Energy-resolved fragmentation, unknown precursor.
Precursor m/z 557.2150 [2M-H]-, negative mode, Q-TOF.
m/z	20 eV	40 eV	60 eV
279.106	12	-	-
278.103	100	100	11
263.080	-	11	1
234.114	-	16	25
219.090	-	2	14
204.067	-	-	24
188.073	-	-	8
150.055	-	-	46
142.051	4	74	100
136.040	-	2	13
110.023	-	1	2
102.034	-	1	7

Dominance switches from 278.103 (C14H16NO5-) to 142.051 (C6H8NO3-) across the collision energy range.
Formula	C14H17NO5
Smiles	COc1cccc(CNC(=O)C2CC2C(=O)O)c1OC
Name	2-{[(2,3-dimethoxyphenyl)methyl]carbamoyl}cyclopropane-1-carboxylic acid
